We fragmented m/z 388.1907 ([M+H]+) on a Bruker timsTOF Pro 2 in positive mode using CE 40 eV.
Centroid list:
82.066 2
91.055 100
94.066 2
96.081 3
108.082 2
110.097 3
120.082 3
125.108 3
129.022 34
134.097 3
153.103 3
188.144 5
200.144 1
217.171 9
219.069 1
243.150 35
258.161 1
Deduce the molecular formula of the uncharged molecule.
C20H26ClN5O
Can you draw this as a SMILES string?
Cn1cc(Cl)c(CNC(=O)N2CCC3(CCN(Cc4ccccc4)C3)C2)n1
What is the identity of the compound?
7-benzyl-N-[(4-chloro-1-methyl-1H-pyrazol-3-yl)methyl]-2,7-diazaspiro[4.4]nonane-2-carboxamide
